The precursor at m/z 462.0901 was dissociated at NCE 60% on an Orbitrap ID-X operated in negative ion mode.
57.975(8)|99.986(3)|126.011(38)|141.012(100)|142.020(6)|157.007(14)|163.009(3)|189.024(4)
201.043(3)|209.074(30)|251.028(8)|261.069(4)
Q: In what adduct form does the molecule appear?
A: [M+HCOO]-
Q: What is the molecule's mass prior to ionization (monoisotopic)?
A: 417.0914
Q: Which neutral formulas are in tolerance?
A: C20H20ClN3O3S (+1.2 ppm), C23H16ClF4N (+2.8 ppm), C16H24ClF3NO2PS (+3.1 ppm), C17H18ClF2N3O5 (+3.8 ppm), C29H11N3O (+4.0 ppm); 117 CHNOPSFCl formulas within 5 ppm
Q: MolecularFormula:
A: C20H20ClN3O3S
Q: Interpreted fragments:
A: 57.975 CNS-
Q: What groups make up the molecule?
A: imide; methoxy; benzene ring; aryl chloride
Q: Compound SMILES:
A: CNC(=S)N(Cc1ccc(OC)cc1)C1CC(=O)N(c2ccc(Cl)cc2)C1=O
Q: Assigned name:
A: N-[1-(4-chlorophenyl)-2,5-dioxo-3-pyrrolidinyl]-N-(4-methoxybenzyl)-N'-methylthiourea
